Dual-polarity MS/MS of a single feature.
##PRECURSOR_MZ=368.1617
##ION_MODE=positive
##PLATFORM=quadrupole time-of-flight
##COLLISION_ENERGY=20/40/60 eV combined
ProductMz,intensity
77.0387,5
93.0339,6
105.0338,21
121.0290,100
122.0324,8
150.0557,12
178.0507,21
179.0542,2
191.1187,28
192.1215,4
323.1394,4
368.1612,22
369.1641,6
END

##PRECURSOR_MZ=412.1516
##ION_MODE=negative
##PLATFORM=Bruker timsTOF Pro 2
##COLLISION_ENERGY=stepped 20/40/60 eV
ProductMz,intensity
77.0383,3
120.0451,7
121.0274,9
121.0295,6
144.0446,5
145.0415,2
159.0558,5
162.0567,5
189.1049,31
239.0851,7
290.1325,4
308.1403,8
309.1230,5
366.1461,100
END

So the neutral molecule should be 367.1544 from 368.1617 as [M+H]+; 367.1534 from 412.1516 as [M+HCOO]-.
{"formula": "C20H21N3O4", "fragments": "from the [M+HCOO]- precursor, 366.1461 C20H20N3O4-, 308.1403 C18H18N3O2-, 189.1049 C11H13N2O-, 121.0295 C7H5O2-, 120.0451 C7H6NO-", "name": "2-[2-(4-benzoylpiperazine-1-carbonyl)phenoxy]acetamide", "smiles": "NC(=O)COc1ccccc1C(=O)N1CCN(C(=O)c2ccccc2)CC1"}
